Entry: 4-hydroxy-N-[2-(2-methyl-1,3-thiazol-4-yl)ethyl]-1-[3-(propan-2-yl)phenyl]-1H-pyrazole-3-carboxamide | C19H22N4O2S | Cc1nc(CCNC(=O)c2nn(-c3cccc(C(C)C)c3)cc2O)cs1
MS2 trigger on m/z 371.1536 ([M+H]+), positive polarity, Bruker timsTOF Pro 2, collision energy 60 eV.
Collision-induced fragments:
85.0110	38
91.0547	25
114.0376	46
119.0861	24
126.0378	63
131.0720	18
132.0451	22
229.0977	100
Ion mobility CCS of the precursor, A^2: 200.7
